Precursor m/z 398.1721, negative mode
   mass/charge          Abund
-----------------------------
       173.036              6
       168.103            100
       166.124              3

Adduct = [M-H]-
Neutral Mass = 399.1794
Formula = C21H25N3O5
Fragments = 173.036 C9H5N2O2-; 168.103 C9H14NO2-
Smiles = COc1ccc(-c2noc(CCC(=O)N3C(C(=O)O)CC4CCCCC43)n2)cc1
Instrument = Bruker timsTOF Pro 2
Collision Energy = 40 eV
Ccs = 210.4
